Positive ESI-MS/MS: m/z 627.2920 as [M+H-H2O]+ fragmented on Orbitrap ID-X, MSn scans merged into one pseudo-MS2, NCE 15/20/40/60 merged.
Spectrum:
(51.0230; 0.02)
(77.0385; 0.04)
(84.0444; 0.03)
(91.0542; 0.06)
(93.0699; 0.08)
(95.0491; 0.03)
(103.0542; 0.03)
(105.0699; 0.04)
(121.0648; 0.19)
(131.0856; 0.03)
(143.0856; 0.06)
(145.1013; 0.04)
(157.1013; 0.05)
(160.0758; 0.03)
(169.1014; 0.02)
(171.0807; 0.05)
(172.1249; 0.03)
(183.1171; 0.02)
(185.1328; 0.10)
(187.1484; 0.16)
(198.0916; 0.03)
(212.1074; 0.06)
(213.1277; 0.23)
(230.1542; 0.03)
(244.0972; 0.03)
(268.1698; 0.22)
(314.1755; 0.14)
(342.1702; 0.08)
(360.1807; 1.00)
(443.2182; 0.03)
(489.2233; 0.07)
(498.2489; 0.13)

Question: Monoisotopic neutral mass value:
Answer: 644.2945
Question: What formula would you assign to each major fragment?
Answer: 360.1807 C20H26NO5+; 213.1277 C15H17O+; 121.0648 C8H9O+
Question: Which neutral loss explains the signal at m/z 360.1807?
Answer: C13H17NO5
Question: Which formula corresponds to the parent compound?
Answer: C33H44N2O11
Question: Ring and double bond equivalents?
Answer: 13
Question: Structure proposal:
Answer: CC=CC=CC=CC(=O)OC1C(NC(CCC(=O)O)C(=O)O)C2=C(C(=O)N(C(CCC(=O)O)C(=O)O)C2)C2(C)CCCC(C)(C)C12
